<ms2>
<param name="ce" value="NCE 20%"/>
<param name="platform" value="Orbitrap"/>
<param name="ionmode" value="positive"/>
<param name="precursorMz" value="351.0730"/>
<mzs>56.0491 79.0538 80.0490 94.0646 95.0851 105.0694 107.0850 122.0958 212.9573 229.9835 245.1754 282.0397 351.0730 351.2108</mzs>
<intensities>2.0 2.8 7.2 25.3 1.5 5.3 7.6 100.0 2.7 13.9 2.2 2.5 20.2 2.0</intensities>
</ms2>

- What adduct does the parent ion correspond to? [M+H]+
- Molecular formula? C17H16ClFN2OS
- Ion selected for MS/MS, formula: C17H17ClFN2OS+
- Translate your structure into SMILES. O=C(NN=CC1CC2CCC1C2)c1sc2cc(F)ccc2c1Cl
